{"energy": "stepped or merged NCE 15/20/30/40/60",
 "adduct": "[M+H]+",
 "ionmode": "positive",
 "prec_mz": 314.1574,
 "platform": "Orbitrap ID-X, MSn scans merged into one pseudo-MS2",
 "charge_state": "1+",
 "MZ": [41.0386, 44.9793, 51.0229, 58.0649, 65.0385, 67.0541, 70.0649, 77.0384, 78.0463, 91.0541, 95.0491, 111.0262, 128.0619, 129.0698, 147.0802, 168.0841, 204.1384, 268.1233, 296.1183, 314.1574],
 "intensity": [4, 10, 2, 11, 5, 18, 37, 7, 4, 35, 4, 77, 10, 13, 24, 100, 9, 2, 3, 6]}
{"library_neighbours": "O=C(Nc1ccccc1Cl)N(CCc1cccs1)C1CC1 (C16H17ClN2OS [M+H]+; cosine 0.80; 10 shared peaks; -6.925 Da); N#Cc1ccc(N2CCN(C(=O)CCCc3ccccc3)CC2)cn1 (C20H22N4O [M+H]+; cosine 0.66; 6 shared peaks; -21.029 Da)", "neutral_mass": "313.1500", "candidate_formulas": "C19H23NOS (+0.3 ppm), C9H21F2N7OS (+1.6 ppm), C11H27N3O3S2 (+2.4 ppm), C14H23F4NS (+4.4 ppm); 13 CHNOPSFCl formulas within 5 ppm", "formula": "C19H23NOS", "fragments": "168.0841 C9H14NS+; 147.0802 C10H11O+; 129.0698 C10H9+; 111.0262 C6H7S+; 91.0541 C7H7+; 70.0649 C4H8N+; 67.0541 C5H7+; 58.0649 C3H8N+", "diagnostic_ions": "91.0541 = benzyl/tropylium; 77.0384 = phenyl", "groups": "amide; benzene ring; thiophene", "smiles": "O=C(CCCc1ccccc1)N(CCc1cccs1)C1CC1"}
